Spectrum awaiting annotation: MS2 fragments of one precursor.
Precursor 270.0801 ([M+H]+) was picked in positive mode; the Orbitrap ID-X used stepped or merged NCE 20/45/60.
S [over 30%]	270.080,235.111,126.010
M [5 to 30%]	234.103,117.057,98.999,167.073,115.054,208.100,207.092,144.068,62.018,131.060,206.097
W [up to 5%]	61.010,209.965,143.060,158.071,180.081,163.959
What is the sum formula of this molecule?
C15H12ClN3
Give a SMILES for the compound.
Clc1ccc(Nc2cccc(-c3cn[nH]c3)c2)cc1
Which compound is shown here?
GKI-1
